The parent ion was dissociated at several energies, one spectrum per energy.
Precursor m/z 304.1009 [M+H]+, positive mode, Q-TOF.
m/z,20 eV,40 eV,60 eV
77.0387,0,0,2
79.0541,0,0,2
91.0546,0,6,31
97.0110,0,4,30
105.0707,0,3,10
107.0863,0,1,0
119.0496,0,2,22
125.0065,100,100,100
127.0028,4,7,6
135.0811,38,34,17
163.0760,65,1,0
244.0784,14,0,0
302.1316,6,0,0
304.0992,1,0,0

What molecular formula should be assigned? C16H17NO3S
Proposed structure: COC(=O)C(NC(=O)c1ccc(C)s1)c1ccc(C)cc1
Name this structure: methyl 2-(4-methylphenyl)-2-[(5-methylthiophen-2-yl)formamido]acetate
